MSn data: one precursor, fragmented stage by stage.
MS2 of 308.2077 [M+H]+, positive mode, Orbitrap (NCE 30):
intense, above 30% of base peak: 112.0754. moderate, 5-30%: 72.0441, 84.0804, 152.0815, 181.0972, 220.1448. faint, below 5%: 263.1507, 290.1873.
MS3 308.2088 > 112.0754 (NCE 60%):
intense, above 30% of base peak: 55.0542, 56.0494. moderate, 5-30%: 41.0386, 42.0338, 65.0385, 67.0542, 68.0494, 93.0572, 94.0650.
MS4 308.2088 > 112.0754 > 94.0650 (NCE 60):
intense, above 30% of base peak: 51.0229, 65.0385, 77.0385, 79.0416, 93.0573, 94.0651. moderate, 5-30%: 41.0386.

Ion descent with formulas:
C15H26N5O2+ -(C9H16N4O)-> C6H10NO+ -(H2O)-> C6H8N+
Question: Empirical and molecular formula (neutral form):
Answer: C15H25N5O2
Question: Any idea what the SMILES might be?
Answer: CCc1nn(C)cc1NC(=O)C1CCN(C(=O)N(C)C)CC1
Question: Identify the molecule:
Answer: N4-(3-ethyl-1-methyl-1H-pyrazol-4-yl)-N1,N1-dimethylpiperidine-1,4-dicarboxamide
